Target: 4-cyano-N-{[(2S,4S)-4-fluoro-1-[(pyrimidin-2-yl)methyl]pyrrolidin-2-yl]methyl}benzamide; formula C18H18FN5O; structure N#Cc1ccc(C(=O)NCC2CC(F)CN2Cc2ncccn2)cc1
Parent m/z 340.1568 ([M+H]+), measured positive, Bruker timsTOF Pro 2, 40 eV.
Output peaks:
80.050 0.31 | 94.053 0.14 | 94.066 0.35 | 95.062 0.12 | 101.064 0.06 <C5H8FN+> | 102.035 0.08 | 107.061 0.44 | 108.060 0.06 | 114.072 0.06 <C6H9FN+> | 120.057 0.06 | 130.030 0.59 <C8H4NO+> | 133.077 0.04 | 147.093 0.04 <C6H12FN2O+> | 156.070 0.04 | 157.077 0.25 <C7H10FN2O+> | 160.088 0.13 | 172.088 0.13 | 174.104 1.00 | 194.110 0.80 <C10H13FN3+>
Collision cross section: 182.5
